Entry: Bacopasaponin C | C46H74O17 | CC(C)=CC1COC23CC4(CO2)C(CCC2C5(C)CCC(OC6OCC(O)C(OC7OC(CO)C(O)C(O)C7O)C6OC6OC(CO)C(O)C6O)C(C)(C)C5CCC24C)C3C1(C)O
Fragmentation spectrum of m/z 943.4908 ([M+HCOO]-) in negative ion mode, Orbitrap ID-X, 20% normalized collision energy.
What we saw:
TALL (> 30 %): 897.4848, 131.0341 | MEDIUM (5–30 %): 161.0446, 765.4344, 179.0558
